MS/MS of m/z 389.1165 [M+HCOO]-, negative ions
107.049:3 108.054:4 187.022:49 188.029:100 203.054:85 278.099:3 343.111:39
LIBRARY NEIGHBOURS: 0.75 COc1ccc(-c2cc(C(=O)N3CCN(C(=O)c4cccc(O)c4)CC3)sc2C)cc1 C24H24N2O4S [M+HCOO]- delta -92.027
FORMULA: C18H20N2O3S
PRECURSOR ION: C19H21N2O5S-
FRAGMENTS: 343.111 C18H19N2O3S-, 203.054 C12H11OS-, 188.029 C11H8OS-, 187.022 C11H7OS-, 107.049 C7H7O-
NEUTRAL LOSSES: CH2O2 (formic acid from the adduct) to 343.111
SMILES: CNC(=O)C1CN(C(=O)c2cc(-c3ccc(OC)cc3)c(C)s2)C1
INSTRUMENT: Bruker timsTOF Pro 2
COLLISION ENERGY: stepped 20/40/60 eV
CCS: 258.1
